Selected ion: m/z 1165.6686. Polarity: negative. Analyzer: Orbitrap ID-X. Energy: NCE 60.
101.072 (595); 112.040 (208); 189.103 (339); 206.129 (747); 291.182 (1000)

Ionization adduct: [M+HCOO]-. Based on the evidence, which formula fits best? C62H84N14O6. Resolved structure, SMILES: CNC(C)C(=O)NC1CCCCC2CCC(C(=O)NC(c3ccccc3)c3cn(CCCCc4ccc(CCCCn5cc(C(NC(=O)C6CCC7CCCCC(NC(=O)C(C)NC)C(=O)N76)c6ccccc6)nn5)cc4)nn3)N2C1=O.
